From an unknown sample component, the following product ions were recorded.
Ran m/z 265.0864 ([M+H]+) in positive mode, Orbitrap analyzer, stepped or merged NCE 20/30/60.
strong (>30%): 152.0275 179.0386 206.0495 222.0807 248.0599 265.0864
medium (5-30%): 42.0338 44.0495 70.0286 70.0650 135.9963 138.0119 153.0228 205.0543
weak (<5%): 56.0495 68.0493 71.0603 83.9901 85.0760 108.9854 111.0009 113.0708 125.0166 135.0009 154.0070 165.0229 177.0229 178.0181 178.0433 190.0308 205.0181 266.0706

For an [M+H]+ ion, the uncharged species has mass 265.0864 - 1.0073 = 264.0791 Da.
5 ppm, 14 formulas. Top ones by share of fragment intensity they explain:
C9H14ClFN4O2 +0.7 ppm, 99%
C10H12N6OS -0.8 ppm, 99%
C10H18ClN2O2P -1.2 ppm, 83%
C11H18Cl2N2O -1.9 ppm, 83%
Coverage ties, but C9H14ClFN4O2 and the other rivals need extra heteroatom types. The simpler C10H12N6OS is right (-0.8 ppm; RDBE 8).
The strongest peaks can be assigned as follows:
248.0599 C10H10N5OS+, loss of ammonia (H3N)
222.0807 C9H12N5S+, loss of isocyanic acid (CHNO)
206.0495 C8H8N5S+, loss of C2H5NO
205.0543 C9H9N4S+, loss of CH4N2O
179.0386 C7H7N4S+, loss of C3H6N2O
153.0228 C5H5N4S+, loss of C5H8N2O
70.0650 C4H8N+, loss of C6H5N5OS
Substructures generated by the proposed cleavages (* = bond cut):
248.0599 *C(=O)N1CCN(c2ncnc3scnc23)CC1
222.0807 *N1CCN(c2ncnc3scnc23)CC1
205.0543 *CCN(CC*)c1ncnc2scnc12
153.0228 *N(*)c1ncnc2scnc12
Structure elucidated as NC(=O)N1CCN(c2ncnc3scnc23)CC1; its formula is C10H12N6OS.
